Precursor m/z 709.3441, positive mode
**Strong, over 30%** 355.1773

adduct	[2M+H]+
formula	C19H22N4O3
fragments	355.1773 C19H23N4O3+
instrument	Bruker timsTOF Pro 2
collision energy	20 eV
ccs	254.1
